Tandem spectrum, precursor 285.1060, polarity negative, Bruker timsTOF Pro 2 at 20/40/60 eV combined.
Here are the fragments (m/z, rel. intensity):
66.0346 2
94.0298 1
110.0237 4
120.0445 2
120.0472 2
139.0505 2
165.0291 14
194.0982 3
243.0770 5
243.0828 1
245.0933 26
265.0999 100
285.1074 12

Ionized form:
[M-H]-
From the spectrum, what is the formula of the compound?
C13H16F2N2O3
Can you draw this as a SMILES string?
NC(=O)c1ccc(CNC(=O)C2CCCC(F)(F)C2)o1
